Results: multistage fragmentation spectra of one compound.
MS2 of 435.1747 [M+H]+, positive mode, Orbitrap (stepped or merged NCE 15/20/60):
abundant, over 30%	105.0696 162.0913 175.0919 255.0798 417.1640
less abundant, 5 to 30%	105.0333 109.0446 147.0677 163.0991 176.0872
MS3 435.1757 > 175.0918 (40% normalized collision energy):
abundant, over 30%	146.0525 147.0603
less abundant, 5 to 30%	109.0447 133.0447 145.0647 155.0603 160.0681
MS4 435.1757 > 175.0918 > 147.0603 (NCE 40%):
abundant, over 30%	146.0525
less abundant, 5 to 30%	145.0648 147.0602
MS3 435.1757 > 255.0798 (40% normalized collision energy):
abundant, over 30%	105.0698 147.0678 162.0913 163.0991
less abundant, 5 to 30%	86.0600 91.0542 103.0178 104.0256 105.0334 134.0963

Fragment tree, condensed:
C22H28FN2O4S+ -(C10H16N2O4S)-> C12H12F+ -(C2H4)-> C10H8F+
C22H28FN2O4S+ -(C11H13FO)-> C11H15N2O3S+
{"formula": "C22H27FN2O4S", "smiles": "CCN(C)C(=O)c1cccc(S(=O)(=O)N2CCC(O)(Cc3ccccc3F)CC2)c1", "name": "N-ethyl-3-({4-[(2-fluorophenyl)methyl]-4-hydroxypiperidin-1-yl}sulfonyl)-N-methylbenzamide"}
